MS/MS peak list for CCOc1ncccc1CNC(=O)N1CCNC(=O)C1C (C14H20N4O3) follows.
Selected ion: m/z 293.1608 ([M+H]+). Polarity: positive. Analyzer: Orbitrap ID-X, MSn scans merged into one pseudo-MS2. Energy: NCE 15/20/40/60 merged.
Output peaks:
large (>30%) at m/z 53.0386,80.0494,108.0443,136.0758.
medium (5-30%) at m/z 44.0494,65.0386,96.0443,110.0600,113.0708,293.1617.
small (<5%) at m/z 87.0916,92.0494.
